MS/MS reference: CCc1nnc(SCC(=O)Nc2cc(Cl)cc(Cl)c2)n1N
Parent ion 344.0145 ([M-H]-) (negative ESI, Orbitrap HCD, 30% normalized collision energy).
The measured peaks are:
183.034/999; 159.972/167; 143.039/73; 137.046/27; 128.028/51 (C4H6N3S-)
